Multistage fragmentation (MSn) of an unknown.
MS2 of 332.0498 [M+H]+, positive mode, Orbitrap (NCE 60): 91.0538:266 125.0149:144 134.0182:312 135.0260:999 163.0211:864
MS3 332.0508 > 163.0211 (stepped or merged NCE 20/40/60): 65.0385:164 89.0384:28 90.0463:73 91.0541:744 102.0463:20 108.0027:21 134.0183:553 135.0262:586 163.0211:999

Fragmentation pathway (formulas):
C17H15ClNO2S+ -(C8H8ClNO)-> C9H7OS+
Formula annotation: C17H14ClNO2S
Structure, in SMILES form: N(Cc1cc(-c2ccoc2)cs1)C(=O)Cc1ccccc1Cl
